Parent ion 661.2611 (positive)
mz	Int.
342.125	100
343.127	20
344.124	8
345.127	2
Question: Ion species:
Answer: [2M+Na]+
Question: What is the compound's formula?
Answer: C16H21N3O2S
Question: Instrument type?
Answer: Bruker timsTOF Pro 2
Question: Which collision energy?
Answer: 40 eV
Question: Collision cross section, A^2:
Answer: 254.3
